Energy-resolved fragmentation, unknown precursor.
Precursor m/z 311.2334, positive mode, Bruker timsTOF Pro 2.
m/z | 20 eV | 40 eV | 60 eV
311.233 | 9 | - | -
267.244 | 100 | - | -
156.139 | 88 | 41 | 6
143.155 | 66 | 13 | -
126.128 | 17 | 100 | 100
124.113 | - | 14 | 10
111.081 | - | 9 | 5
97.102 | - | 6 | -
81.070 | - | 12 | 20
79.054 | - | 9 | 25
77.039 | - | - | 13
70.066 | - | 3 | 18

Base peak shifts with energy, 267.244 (C16H31N2O+) first, then 126.128 (C8H16N+) at the top of the ramp.
Precursor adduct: [M+H]+
List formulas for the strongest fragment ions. 267.244 C16H31N2O+, 156.139 C9H18NO+, 143.155 C8H19N2+, 126.128 C8H16N+, 124.113 C8H14N+, 81.070 C6H9+, 79.054 C6H7+, 77.039 C6H5+
Predicted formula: C17H30N2O3
Structure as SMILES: C1CN(C)CCC1C(C)NC(=O)C1(C(=O)O)CCCCCC1
Compound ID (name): 1-{[1-(1-methylpiperidin-4-yl)ethyl]carbamoyl}cycloheptane-1-carboxylic acid
